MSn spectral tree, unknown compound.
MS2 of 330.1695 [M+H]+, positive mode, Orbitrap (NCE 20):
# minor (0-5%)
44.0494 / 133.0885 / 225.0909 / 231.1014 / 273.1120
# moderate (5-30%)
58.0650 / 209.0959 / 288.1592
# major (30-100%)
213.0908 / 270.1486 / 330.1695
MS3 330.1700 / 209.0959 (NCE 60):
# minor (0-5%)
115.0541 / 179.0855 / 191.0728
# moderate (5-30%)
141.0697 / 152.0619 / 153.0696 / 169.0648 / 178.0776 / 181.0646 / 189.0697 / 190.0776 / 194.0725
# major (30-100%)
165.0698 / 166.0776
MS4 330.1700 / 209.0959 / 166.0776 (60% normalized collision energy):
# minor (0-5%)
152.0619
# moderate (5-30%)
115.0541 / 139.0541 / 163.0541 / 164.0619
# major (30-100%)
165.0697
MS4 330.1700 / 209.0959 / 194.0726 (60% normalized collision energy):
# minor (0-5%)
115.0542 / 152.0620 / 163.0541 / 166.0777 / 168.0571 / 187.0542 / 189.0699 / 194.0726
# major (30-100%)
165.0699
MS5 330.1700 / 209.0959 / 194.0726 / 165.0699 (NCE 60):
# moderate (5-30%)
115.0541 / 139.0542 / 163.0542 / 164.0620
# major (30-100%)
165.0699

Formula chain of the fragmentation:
C19H24NO4+, minus C4H11NO3 gives C15H13O+, minus C2H3O gives C13H10+
C19H24NO4+, minus C4H11NO3 gives C15H13O+, minus CH3 gives C14H10O+, minus CHO gives C13H9+
1. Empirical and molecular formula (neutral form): C19H23NO4
2. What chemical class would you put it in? Alkaloids and derivatives > Amaryllidaceae alkaloids
3. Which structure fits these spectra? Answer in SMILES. COc1ccc2c3c1OC1CC(OC(C)=O)C=CC31CCN(C)C2
4. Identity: O-Acetylgalanthamine
